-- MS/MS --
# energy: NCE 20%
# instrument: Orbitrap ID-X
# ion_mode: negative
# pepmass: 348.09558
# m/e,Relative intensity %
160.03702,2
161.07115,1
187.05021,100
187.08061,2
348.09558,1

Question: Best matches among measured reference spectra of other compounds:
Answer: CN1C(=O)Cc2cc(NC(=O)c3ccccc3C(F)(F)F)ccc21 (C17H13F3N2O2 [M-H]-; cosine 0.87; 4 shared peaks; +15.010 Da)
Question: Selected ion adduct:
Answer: [M-H]-
Question: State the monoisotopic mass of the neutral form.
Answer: 349.1038
Question: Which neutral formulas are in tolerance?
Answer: C14H21ClFN3O2S (+0.4 ppm), C16H25Cl2NOS (-1.5 ppm), C13H23Cl2F2NO3 (+1.6 ppm), C17H14F3N3O2 (-2.7 ppm); 45 CHNOPSFCl formulas within 5 ppm
Question: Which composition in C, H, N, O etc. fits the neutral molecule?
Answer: C17H14F3N3O2
Question: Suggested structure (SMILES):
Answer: Cc1cc(C)n(CC(=O)Nc2ccccc2C(F)(F)F)c(=O)c1C#N
